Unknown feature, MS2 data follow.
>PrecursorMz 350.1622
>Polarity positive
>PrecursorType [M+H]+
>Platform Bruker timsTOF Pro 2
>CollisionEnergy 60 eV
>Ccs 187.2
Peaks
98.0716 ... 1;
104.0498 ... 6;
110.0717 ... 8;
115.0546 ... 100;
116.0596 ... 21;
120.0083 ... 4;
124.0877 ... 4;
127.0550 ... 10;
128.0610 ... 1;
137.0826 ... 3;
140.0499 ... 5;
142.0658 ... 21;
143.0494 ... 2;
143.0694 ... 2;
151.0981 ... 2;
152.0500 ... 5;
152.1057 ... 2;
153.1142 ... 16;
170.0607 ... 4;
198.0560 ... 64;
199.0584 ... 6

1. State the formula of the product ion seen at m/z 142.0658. C10H8N+
2. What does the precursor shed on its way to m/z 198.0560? C7H12N4
3. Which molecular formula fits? C19H19N5O2
4. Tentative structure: [nH]1c(-c2ccccc2)ccc(C(=O)N2CCn3c(CC)nnc3C2)c1=O
